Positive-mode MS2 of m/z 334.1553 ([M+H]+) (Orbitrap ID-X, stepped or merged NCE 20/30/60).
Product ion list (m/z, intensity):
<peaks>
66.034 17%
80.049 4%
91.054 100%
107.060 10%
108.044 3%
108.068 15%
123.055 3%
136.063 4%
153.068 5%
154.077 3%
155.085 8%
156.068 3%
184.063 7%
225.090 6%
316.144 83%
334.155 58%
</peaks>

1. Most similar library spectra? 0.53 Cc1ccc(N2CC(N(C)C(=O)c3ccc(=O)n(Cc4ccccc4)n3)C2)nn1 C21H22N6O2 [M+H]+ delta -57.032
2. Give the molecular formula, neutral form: C20H19N3O2
3. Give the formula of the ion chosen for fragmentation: C20H20N3O2+
4. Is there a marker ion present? 91.054 = benzyl/tropylium
5. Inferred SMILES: Cc1ncnc(C(=O)Nc2ccc(OCc3ccccc3)cc2)c1C
